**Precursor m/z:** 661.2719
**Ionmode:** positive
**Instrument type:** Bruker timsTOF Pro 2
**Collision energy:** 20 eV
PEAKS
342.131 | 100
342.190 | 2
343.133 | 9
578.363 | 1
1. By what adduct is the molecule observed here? [2M+Na]+
2. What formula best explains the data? C17H21NO5
3. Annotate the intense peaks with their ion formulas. 342.131 C17H21NNaO5+
